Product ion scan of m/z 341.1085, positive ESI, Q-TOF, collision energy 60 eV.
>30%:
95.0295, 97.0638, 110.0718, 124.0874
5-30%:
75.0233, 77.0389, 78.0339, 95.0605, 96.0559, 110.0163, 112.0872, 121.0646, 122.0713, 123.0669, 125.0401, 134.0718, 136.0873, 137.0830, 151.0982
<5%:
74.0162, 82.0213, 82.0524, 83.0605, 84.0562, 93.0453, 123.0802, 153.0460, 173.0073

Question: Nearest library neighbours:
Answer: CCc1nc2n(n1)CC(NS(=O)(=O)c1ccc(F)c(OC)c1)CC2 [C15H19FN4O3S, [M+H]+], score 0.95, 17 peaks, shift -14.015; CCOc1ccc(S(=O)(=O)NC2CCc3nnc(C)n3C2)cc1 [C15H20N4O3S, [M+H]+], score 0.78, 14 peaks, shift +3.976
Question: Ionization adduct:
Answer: [M+H]+
Question: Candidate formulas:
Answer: C13H24O6S2 (-0.6 ppm), C14H17FN4O3S (+2.0 ppm), C9H20N6O4S2 (+7.3 ppm); 93 CHNOPSFCl formulas within 10 ppm
Question: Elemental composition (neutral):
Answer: C14H17FN4O3S
Question: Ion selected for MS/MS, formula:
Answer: C14H18FN4O3S+
Question: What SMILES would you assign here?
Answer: COc1cc(S(=O)(=O)NC2CCc3nc(C)nn3C2)ccc1F
